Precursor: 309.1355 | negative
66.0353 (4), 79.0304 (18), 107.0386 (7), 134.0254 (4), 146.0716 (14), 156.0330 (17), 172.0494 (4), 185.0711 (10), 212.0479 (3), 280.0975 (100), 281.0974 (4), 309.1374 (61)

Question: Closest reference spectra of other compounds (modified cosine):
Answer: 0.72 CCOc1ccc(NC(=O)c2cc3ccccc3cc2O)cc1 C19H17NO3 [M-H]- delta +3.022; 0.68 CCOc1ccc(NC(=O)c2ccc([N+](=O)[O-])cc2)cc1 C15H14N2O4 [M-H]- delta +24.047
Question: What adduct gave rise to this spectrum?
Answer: [M-H]-
Question: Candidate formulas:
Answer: C17H18N4O2 (-0.6 ppm), C10H23N4O5P (+7.0 ppm), C13H14N10 (+8.0 ppm); 31 CHNOPSFCl formulas within 10 ppm
Question: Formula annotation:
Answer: C17H18N4O2
Question: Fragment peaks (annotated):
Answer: 280.0975 C15H12N4O2-, 185.0711 C11H9N2O-, 156.0330 C9H4N2O-, 146.0716 C8H8N3-, 79.0304 C4H3N2-
Question: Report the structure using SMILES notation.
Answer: n1cc(C(=O)Nc2ccc(OCC)cc2)c(-n2cccc2)n1C
Question: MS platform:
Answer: Bruker timsTOF Pro 2
Question: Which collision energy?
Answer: stepped 20/40/60 eV
Question: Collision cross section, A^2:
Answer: 181.3
